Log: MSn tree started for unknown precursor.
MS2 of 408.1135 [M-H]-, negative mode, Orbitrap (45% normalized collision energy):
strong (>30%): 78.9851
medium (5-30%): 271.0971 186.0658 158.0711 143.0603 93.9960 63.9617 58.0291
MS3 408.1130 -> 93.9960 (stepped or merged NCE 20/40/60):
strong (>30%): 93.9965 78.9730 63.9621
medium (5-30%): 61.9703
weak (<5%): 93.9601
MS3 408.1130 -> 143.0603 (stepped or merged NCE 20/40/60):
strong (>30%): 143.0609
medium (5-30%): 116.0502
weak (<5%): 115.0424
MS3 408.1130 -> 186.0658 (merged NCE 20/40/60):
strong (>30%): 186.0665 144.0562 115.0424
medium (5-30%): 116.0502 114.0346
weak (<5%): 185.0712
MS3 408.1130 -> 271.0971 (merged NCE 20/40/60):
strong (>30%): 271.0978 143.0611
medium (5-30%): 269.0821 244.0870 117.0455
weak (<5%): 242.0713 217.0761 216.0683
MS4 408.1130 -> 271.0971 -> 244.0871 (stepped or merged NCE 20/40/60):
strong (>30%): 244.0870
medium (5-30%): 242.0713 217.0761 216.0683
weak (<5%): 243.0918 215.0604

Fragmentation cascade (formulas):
C20H18N5O3S- -(C19H14N4O)-> CH4NO2S-
C20H18N5O3S- -(C3H7NO3S)-> C17H11N4- -(CHN)-> C16H10N3-
{"formula": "C20H19N5O3S", "smiles": "CC(=O)N1N=C(c2ccccc2NS(C)(=O)=O)CC1c1cccc2nccnc12"}
